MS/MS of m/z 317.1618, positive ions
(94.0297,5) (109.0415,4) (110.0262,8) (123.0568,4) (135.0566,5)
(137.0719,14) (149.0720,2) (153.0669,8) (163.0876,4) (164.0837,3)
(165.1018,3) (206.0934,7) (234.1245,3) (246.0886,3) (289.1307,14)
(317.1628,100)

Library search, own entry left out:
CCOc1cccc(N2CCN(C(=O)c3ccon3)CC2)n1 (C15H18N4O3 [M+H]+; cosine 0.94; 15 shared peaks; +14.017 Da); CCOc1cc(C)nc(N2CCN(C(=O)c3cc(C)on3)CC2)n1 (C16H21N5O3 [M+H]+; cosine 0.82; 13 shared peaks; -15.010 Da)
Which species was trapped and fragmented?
[M+H]+
MolecularFormula:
C16H20N4O3
Can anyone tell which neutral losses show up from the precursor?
C2H4 (ethylene) to 289.1307
What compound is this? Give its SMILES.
CCOc1cccc(N2CCN(C(=O)c3cc(C)on3)CC2)n1
Which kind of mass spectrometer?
Bruker timsTOF Pro 2
Energy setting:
stepped 20/40/60 eV
Collision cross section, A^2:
172.2
